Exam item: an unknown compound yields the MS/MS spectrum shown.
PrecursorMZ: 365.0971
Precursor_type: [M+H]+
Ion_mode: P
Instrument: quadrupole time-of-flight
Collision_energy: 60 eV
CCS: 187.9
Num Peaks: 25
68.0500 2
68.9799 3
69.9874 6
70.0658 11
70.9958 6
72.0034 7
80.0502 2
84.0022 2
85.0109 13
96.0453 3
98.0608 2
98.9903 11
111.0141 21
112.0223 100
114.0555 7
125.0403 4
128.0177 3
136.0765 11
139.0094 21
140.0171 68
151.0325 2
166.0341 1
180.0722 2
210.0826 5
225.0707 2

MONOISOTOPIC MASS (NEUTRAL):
364.0893
Which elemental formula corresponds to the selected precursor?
C17H18FN2O4S+
For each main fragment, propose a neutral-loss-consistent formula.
210.0826 C10H14N2OS+; 125.0403 C7H6FO+; 114.0555 C5H8NO2+; 111.0141 C5H5NS+; 70.0658 C4H8N+
What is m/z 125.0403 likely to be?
C7H6FO+
Precursor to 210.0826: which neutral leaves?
C7H4FO3
Substructure-indicative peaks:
70.0658 = pyrrolinium (proline/pyrrolidine immonium)
Candidate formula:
C17H17FN2O4S
Total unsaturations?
10
Which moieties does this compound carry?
carboxylic acid; amide; benzene ring; pyrrolidine; thiazole; aryl fluoride
Translate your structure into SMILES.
Cc1nc(COc2ccc(F)cc2)sc1C(=O)N1CCCC1C(=O)O
